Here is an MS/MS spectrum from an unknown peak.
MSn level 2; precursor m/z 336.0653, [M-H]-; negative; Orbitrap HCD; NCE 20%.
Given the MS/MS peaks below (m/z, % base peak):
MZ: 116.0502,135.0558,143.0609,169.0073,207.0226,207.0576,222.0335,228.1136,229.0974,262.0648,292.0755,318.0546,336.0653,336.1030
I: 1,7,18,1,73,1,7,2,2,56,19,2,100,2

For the [M-H]- case the neutral comes to 336.0653 + 1.0073 = 337.0726 Da.
Taking C14H15N3O5S from the 46 candidates at 5 ppm (-2.0 ppm error, RDBE 9).
Annotated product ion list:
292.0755 C13H14N3O3S-, loss of carbon dioxide (CO2)
262.0648 C12H12N3O2S-, loss of C2H2O3
222.0335 C9H8N3O2S-, loss of C5H6O3
207.0226 C9H7N2O2S-, loss of C5H7NO3
143.0609 C9H7N2-, loss of C5H7NO5S
Interpreted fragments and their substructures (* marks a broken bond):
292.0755 *C1(NS(=O)(=O)c2cnn(-c3ccccc3)c2)CCOC1
222.0335 *NS(=O)(=O)c1cnn(-c2ccccc2)c1
207.0226 *S(=O)(=O)c1cnn(-c2ccccc2)c1
143.0609 *c1cnn(-c2ccccc2)c1
Correct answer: O=C(O)C1(NS(=O)(=O)c2cnn(-c3ccccc3)c2)CCOC1 with formula C14H15N3O5S
